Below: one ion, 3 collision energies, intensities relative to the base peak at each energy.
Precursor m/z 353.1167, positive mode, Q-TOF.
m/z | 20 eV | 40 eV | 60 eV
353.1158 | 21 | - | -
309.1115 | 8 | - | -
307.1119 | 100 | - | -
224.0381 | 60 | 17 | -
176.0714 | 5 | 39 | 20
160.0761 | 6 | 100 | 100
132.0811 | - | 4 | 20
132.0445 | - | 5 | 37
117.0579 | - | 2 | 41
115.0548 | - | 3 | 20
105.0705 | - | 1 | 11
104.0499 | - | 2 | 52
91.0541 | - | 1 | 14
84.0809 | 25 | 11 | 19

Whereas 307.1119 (C15H19N2O3S+) is the most intense fragment under gentle conditions, 160.0761 (C10H10NO+) prevails under harsh ones.
Q: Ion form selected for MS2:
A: [M+H]+
Q: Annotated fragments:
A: 307.1119 C15H19N2O3S+; 224.0381 C10H10NO3S+; 160.0761 C10H10NO+; 132.0811 C9H10N+; 132.0445 C8H6NO+; 117.0579 C8H7N+; 115.0548 C9H7+; 104.0499 C7H6N+
Q: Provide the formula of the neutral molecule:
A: C16H20N2O5S
Q: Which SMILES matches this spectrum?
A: CC1CCC(C(=O)O)N1S(=O)(=O)c1ccc(N2CCCC2=O)cc1
